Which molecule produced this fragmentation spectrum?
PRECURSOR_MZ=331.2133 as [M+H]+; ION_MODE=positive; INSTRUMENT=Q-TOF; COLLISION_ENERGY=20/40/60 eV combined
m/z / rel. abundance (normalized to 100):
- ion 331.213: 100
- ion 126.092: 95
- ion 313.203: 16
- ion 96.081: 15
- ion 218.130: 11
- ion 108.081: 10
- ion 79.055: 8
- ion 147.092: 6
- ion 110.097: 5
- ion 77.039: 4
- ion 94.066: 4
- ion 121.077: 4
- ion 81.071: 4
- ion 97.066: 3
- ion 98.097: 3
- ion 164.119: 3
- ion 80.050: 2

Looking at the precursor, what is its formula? C18H27N4O2+
Fragment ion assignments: 313.203 C18H25N4O+, 218.130 C12H16N3O+, 147.092 C9H11N2+, 126.092 C7H12NO+, 110.097 C7H12N+, 108.081 C7H10N+, 96.081 C6H10N+, 79.055 C6H7+
Which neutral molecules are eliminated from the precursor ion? H2O (water) to 313.203
What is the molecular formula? C18H26N4O2
Note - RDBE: 8
SMILES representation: C1CN(c2ccccn2)CCN1C(=O)CCN1CC(O)C2(CC2)C1
